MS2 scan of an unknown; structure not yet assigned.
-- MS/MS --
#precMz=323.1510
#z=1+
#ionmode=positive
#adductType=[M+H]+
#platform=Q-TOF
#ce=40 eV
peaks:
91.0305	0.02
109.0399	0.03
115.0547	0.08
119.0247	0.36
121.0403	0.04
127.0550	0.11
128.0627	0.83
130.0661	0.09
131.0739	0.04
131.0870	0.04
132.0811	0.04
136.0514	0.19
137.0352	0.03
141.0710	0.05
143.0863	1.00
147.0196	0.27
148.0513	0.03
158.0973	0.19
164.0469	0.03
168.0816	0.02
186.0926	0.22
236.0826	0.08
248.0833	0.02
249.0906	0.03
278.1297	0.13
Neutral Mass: 322.1430
Formula: C18H18N4O2
Groups: amide, urea, benzene ring, pyridine
Smiles: NC(=O)c1ccc(NC(=O)N2Cc3ccccc3C3(CC3)C2)cn1
